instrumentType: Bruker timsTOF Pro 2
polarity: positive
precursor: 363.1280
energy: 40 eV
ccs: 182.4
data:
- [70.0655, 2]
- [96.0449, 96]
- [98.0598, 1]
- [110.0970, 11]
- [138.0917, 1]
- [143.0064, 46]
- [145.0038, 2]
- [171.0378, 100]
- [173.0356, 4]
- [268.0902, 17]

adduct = [M+H]+
formula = C19H20ClFN2O2
groups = amide; benzene ring; pyridine; pyrrolidine; aryl fluoride; aryl chloride
smiles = CC(C)(C(=O)N1CCC(Oc2cccnc2)C1)c1ccc(Cl)cc1F
